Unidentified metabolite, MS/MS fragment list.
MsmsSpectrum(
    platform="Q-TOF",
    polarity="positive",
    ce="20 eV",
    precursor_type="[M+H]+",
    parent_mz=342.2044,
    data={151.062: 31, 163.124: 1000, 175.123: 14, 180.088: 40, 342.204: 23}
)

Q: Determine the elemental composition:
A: C17H23N7O
Q: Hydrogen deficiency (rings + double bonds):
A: 10
Q: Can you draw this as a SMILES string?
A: CC1(C)CN(C(=O)c2nc3n(n2)CCCN3)C1c1nccn1C1CC1
